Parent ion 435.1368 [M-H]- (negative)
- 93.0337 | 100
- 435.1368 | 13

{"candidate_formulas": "C11H29ClN8O4S2 (-0.2 ppm), C21H26Cl2N4O2 (+1.8 ppm), C19H22ClF5N4 (-2.8 ppm), C24H24N2O4S (-3.7 ppm), C12H24N10O4S2 (+4.0 ppm); 123 CHNOPSFCl formulas within 5 ppm", "formula": "C24H24N2O4S", "groups": "amide, aniline nitrogen, sulfonamide, benzene ring", "smiles": "O=S(=O)(CCOc1ccccc1)Nc1ccc2c(c1)CCCN2C(=O)c1ccccc1", "instrument": "Orbitrap ID-X", "collision_energy": "merged NCE 20/30/60"}
